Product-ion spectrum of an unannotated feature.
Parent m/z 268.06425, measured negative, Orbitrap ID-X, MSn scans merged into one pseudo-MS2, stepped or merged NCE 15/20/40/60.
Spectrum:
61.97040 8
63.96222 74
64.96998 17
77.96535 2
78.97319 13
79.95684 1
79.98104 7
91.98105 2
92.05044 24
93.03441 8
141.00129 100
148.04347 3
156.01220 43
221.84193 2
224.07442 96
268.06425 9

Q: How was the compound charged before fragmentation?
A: [M-H]-
Q: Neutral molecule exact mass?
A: 269.0722
Q: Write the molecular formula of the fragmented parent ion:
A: C12H14NO4S-
Q: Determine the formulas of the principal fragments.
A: 224.07442 C11H14NO2S-, 156.01220 C6H6NO2S-, 141.00129 C6H5O2S-, 93.03441 C6H5O-, 78.97319 HNO2S-, 64.96998 HO2S-, 63.96222 O2S-, 61.97040 NOS-
Q: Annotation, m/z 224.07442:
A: C11H14NO2S-
Q: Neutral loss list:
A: CO2 (carbon dioxide) to 224.07442
Q: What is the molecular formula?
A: C12H15NO4S
Q: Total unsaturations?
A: 6
Q: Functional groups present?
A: carboxylic acid, sulfonamide, benzene ring, piperidine
Q: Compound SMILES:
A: OC(=O)c1ccccc1S(=O)(=O)N1CCCCC1
